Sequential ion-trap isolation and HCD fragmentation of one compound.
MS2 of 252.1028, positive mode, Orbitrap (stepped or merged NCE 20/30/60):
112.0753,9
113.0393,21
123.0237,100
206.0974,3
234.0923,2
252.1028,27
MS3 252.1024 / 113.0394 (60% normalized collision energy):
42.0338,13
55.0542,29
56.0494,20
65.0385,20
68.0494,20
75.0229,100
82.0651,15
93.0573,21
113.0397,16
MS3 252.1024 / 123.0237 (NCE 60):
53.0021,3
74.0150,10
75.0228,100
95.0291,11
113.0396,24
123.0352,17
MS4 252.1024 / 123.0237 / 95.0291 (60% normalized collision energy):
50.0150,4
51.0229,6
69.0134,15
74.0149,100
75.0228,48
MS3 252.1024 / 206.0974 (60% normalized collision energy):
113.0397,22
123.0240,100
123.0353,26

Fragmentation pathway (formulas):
C13H15FNO3+, minus C6H11NO2 gives C7H4FO+, minus CO gives C6H4F+
C13H15FNO3+, minus CH2O2 gives C12H13FNO+
Question: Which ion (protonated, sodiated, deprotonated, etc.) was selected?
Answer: [M+H]+
Question: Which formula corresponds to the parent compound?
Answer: C13H14FNO3
Question: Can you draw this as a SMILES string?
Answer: O=C(O)C1CCN(C(=O)c2ccc(F)cc2)CC1
